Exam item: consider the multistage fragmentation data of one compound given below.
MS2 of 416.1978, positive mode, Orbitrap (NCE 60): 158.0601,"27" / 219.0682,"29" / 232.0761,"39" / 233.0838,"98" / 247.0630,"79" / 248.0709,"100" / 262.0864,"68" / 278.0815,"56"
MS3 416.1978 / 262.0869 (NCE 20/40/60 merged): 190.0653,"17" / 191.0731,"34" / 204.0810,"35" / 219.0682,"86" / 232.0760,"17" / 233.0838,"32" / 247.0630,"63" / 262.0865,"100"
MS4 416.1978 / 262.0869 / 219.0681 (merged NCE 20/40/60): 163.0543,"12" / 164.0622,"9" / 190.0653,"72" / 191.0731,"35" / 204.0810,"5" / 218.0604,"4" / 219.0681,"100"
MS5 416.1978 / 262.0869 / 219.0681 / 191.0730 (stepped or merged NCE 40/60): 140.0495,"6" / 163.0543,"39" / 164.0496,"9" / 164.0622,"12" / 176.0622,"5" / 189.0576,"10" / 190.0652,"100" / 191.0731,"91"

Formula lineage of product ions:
C25H26N3O3+, minus C8H14N2O gives C17H12NO2+, minus C2H3O gives C15H9NO+, minus CO gives C14H9N+
Which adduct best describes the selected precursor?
[M+H]+
Empirical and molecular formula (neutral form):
C25H25N3O3
SMILES:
CCOc1cc(C(Nc2cc(C)ccn2)c2ccc3cccnc3c2O)ccc1OC
